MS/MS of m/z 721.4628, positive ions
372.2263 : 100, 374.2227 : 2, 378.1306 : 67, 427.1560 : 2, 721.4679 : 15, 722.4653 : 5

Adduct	[2M+Na]+
Formula	C19H31N3O3
Fragments	372.2263 C19H31N3NaO3+
Instrument	Bruker timsTOF Pro 2
Collision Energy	20 eV
Ccs	269.6
